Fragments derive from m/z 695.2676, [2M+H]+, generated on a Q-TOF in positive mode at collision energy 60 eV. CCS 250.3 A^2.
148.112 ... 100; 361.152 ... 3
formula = C17H21N3O3S
smiles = N(c1cc(C)ccc1C)C(C)C(=O)Nc1cccc(S(N)(=O)=O)c1
